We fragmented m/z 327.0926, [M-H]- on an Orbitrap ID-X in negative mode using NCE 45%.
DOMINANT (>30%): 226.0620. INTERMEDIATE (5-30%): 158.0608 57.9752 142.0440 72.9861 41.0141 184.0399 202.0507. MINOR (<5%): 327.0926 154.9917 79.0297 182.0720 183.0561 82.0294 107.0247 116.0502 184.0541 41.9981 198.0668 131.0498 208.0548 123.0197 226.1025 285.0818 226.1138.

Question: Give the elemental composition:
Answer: C16H16N4O2S
Question: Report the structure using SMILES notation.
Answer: Cc1onc(-c2ccccc2)c1C(=O)Nc1nnc(C(C)C)s1
